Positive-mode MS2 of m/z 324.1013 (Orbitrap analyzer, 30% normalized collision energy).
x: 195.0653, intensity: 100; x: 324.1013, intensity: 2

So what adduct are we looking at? [M+H]+. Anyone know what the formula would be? C14H17N3O4S. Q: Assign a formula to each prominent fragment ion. 195.0653 C10H11O4+. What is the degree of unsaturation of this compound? 8. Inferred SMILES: C(=O)(Nc1nnc(CC)s1)c1cc(OC)c(OC)cc1OC.
